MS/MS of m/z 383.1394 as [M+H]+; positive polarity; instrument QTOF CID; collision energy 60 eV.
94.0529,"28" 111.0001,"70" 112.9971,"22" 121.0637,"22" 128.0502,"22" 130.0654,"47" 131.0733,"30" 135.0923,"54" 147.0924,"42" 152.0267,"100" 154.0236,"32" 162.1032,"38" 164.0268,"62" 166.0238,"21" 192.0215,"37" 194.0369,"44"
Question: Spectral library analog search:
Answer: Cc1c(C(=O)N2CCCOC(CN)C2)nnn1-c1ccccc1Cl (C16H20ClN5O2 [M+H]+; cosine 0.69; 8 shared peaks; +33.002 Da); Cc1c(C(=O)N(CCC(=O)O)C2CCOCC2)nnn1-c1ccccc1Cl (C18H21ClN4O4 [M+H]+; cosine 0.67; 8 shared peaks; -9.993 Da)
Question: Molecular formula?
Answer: C19H19ClN6O
Question: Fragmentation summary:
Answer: 162.1032 C9H12N3+; 147.0924 C9H11N2+; 135.0923 C8H11N2+; 130.0654 C9H8N+; 111.0001 C6H4Cl+
Question: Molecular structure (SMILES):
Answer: Cc1c(C(=O)N2CCc3c(ncn3C3CC3)C2)nnn1-c1cccc(Cl)c1
